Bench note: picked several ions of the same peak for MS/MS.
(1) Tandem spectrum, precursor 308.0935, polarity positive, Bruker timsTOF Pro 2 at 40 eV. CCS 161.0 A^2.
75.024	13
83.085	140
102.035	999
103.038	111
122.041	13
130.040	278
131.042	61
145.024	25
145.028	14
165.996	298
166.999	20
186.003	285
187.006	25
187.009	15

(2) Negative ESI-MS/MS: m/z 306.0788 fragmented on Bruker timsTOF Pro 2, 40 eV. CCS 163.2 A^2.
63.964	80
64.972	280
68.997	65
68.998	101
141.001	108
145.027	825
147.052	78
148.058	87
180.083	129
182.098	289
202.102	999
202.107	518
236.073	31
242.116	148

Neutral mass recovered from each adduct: 307.0862 from 308.0935 as [M+H]+; 307.0861 from 306.0788 as [M-H]-.
Formula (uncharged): C13H16F3NO2S
Fragment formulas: from the [M+H]+ precursor, 186.003 C7H5FNO2S+; 165.996 C7H4NO2S+; 83.085 C6H11+
Annotated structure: O=S(=O)(NCC1CCCC1)c1ccccc1C(F)(F)F
Proper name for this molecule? N-(cyclopentylmethyl)-2-(trifluoromethyl)benzene-1-sulfonamide
